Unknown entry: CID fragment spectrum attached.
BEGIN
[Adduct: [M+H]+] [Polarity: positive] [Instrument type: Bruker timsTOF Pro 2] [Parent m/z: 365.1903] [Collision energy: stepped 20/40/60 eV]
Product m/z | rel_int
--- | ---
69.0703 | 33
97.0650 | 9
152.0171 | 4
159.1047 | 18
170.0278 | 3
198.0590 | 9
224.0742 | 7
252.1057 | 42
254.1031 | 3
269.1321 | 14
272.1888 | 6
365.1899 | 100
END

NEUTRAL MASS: 364.1821
FORMULA: C19H28N2O3S
GROUPS: amide, aniline nitrogen, benzene ring, piperidine
SMILES: CCS(=O)(=O)c1ccc(N2CCC(NC(=O)C3CCCC3)CC2)cc1
